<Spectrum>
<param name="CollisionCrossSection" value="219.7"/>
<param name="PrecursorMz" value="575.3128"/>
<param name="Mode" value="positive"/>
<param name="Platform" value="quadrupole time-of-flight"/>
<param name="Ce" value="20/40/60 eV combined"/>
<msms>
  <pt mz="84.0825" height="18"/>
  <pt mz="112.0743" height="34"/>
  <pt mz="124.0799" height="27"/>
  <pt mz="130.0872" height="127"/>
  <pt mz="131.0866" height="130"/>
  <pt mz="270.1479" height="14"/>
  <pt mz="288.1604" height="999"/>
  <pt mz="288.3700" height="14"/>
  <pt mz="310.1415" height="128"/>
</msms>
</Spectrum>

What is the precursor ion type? [2M+H]+
Empirical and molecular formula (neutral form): C17H21NO3
Annotate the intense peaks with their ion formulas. 288.1604 C17H22NO3+; 131.0866 C10H11+; 130.0872 C6H12NO2+
Deduced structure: O=C(O)C1CCCN(C(=O)C2CCCc3ccccc32)C1
Record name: 1-(1,2,3,4-tetrahydronaphthalene-1-carbonyl)piperidine-3-carboxylic acid
